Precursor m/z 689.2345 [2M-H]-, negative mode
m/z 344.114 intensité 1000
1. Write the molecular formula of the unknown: C18H19NO6
2. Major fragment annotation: 344.114 C18H18NO6-
3. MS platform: Bruker timsTOF Pro 2
4. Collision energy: 20 eV
5. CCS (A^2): 247.8
